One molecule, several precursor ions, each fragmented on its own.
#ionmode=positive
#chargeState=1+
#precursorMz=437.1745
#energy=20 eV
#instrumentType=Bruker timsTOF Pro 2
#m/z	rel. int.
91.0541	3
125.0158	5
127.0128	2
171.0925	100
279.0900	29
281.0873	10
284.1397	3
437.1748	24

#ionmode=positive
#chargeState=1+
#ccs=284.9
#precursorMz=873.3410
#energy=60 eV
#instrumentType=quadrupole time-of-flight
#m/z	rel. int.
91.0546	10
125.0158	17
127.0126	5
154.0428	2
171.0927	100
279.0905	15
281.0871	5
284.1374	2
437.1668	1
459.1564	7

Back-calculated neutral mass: 436.1672 from 437.1745 as [M+H]+; 436.1669 from 873.3410 as [2M+H]+.
1. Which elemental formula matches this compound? C24H25ClN4O2
2. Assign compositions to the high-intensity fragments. from the [M+H]+ precursor, 279.0900 C14H16ClN2O2+; 171.0925 C11H11N2+; 125.0158 C7H6Cl+
3. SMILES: CN(Cc1cnn(Cc2ccccc2)c1)C(=O)C1CC(=O)N(Cc2ccccc2Cl)C1
